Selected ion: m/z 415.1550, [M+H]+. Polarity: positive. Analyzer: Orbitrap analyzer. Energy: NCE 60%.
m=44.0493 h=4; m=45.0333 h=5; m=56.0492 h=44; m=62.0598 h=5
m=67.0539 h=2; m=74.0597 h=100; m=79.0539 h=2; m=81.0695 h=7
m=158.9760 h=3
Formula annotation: C20H28Cl2N2O3
Structural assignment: CC(C)(CNC(=O)N1CCOC2(CCOCC2)CC1)c1ccc(Cl)c(Cl)c1
